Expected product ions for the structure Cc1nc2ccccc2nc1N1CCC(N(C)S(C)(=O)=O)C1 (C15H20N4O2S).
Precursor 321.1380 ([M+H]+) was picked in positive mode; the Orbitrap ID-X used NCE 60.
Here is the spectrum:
68.049(6) <C4H6N+>
70.065(24) <C4H8N+>
84.081(11) <C5H10N+>
130.040(5)
143.060(100) <C9H7N2+>
144.068(5) <C9H8N2+>
145.076(18) <C9H9N2+>
157.076(6) <C10H9N2+>
172.087(26) <C10H10N3+>
173.095(9) <C10H11N3+>
183.092(5) <C12H11N2+>
184.087(36) <C11H10N3+>
195.092(7) <C13H11N2+>
198.103(5) <C12H12N3+>
199.098(5)
212.118(16) <C13H14N3+>
